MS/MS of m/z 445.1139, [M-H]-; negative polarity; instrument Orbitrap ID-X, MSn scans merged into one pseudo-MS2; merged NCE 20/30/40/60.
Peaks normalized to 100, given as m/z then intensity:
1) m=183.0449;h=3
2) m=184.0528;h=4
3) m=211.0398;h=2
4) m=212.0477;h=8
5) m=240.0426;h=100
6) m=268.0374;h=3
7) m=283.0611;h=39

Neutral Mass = 446.1213
Precursor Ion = C22H21O10-
Fragments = 283.0611 C16H11O5-, 240.0426 C14H8O4-
Neutral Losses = C6H10O5 (an anhydrohexose) to 283.0611
Formula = C22H22O10
Rdbe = 12
Class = Anthracenes
Np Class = Polyketides; Polycyclic aromatic polyketides
Groups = ketone, phenol, alcohol, methoxy, glycoside, benzene ring
Smiles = COc1cc(OC2OC(CO)C(O)C(O)C2O)c2c(c1)C(=O)c1cc(C)cc(O)c1C2=O
Name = Rheochrysin
Reported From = Fallopia multiflora, Dermocybe canaria, Rheum webbianum, Rheum ribes and others
